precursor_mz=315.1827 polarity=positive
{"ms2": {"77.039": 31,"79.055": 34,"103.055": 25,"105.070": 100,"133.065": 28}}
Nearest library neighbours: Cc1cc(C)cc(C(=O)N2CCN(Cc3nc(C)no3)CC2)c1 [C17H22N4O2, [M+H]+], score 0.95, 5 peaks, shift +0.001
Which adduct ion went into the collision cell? [M+H]+
Possible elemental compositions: C17H22N4O2 (+3.7 ppm), C12H28FN2O4P (-5.2 ppm), C9H26N6O4S (+5.7 ppm), C14H28F2O3S (+8.6 ppm); 26 CHNOPSFCl formulas within 10 ppm
Formula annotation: C17H22N4O2
Which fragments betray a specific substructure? 77.039 = phenyl
Propose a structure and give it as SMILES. Cc1ccc(C(=O)NCC2CCOC2c2nnc(C)[nH]2)c(C)c1
MS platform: Bruker timsTOF Pro 2
CE: 60 eV
CCS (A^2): 177.6
